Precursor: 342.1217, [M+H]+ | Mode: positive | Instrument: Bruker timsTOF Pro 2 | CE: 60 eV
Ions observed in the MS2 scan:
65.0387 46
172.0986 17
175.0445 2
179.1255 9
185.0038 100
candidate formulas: C8H19F4N5O3S (-0.1 ppm), C15H20ClN3O4 (+0.6 ppm), C10H20ClF4N3O3 (+4.4 ppm); 63 CHNOPSFCl formulas within 10 ppm
formula: C15H20ClN3O4
fragments: 65.0387 C5H5+
rdbe: 7
name: 2-[4-(3-aminopiperidine-1-carbonyl)-2-chloro-6-methoxyphenoxy]acetamide
smiles: COc1cc(C(=O)N2CCCC(N)C2)cc(Cl)c1OCC(N)=O
